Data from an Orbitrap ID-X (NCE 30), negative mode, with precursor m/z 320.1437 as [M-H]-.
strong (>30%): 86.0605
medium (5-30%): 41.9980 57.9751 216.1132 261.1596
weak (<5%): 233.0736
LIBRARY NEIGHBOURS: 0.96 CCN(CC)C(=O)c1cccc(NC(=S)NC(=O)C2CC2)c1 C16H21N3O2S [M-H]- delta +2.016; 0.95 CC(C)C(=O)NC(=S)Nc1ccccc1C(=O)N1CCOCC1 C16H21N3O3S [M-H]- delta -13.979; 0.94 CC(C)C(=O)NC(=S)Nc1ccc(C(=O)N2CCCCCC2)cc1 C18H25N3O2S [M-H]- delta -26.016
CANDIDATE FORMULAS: C16H23N3O2S (-0.4 ppm), C24H19N (-2.4 ppm), C17H24NO3P (+5.0 ppm); 16 CHNOPSFCl formulas within 5 ppm
FORMULA: C16H23N3O2S
DIAGNOSTIC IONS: 41.9980 = cyanate
SMILES: CCCC(=O)NC(=S)Nc1ccc(CN2CCOCC2)cc1
